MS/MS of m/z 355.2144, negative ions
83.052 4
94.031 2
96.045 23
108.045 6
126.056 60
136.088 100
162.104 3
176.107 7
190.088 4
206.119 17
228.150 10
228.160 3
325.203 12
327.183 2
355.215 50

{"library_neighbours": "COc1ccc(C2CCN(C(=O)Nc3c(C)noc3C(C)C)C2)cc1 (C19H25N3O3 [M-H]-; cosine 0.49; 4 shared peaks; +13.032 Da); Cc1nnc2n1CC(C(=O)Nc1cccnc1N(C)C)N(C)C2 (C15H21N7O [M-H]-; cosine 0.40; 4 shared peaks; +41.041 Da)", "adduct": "[M-H]-", "neutral_mass": "356.2212", "formula": "C20H28N4O2", "precursor_ion": "C20H27N4O2-", "fragments": "136.088 C7H10N3-, 126.056 C6H8NO2-, 96.045 C5H6NO-", "groups": "amide, pyrrolidine, pyrimidine", "smiles": "CCc1nc(C)cc(N2CCC3(NC(=O)C4C5COCC54)CCCC23)n1", "instrument": "Bruker timsTOF Pro 2", "collision_energy": "40 eV", "ccs": "200.0"}
